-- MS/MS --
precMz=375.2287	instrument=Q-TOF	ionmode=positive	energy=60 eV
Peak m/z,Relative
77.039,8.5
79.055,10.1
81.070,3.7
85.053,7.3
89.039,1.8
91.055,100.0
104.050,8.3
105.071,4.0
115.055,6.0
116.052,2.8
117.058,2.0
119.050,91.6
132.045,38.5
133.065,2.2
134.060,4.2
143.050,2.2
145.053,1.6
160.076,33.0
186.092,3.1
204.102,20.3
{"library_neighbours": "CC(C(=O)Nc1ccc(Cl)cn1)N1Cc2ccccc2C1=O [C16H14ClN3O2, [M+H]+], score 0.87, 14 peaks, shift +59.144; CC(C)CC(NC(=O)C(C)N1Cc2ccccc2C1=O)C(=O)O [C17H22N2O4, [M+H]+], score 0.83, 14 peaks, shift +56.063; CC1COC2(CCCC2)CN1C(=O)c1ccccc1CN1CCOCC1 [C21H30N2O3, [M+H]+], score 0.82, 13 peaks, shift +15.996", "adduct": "[M+H]+", "formula": "C21H30N2O4", "fragments": "132.045 C8H6NO+, 119.050 C8H7O+, 91.055 C7H7+", "smiles": "COC1CCC2OCCN(C(=O)c3ccccc3CN3CCOCC3)C2C1"}
